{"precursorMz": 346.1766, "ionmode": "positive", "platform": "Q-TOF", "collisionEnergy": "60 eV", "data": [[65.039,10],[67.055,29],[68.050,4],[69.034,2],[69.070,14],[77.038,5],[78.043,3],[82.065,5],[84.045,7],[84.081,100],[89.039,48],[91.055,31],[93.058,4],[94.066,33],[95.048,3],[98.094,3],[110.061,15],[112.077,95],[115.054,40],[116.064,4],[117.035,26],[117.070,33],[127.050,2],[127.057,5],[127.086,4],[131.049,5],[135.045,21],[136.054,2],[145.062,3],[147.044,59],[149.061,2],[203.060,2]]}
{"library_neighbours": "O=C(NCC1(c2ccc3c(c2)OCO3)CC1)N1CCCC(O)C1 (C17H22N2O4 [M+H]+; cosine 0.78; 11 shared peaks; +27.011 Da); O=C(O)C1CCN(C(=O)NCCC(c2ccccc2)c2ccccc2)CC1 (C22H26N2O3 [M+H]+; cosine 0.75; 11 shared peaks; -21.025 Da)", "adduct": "[M+H]+", "neutral_mass": "345.1689", "candidate_formulas": "C10H25ClFN7O3 (+0.5 ppm), C18H23N3O4 (+1.4 ppm), C15H27ClF3NO2 (+3.1 ppm), C18H26ClF2NO (+6.4 ppm), C10H24FN5O7 (+9.7 ppm); 48 CHNOPSFCl formulas within 10 ppm", "formula": "C18H23N3O4", "precursor_ion": "C18H24N3O4+", "diagnostic_ions": "84.081 = tetrahydropyridinium (piperidine type)", "smiles": "NC(=O)C1CCN(C(=O)NCC2(c3ccc4c(c3)OCO4)CC2)CC1"}
